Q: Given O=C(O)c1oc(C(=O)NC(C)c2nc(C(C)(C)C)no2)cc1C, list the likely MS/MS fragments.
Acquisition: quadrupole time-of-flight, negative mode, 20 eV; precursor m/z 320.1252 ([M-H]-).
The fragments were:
mass_to_charge <- c(124.041, 149.073, 150.057, 177.067, 219.066, 220.109, 246.138, 276.136)
abundance <- c(71, 137, 87, 412, 26, 70, 66, 999)
annotation <- c("C6H6NO2-", "C8H9N2O-", "C8H8NO2-", "C9H9N2O2-", NA, NA, NA, "C14H18N3O3-")
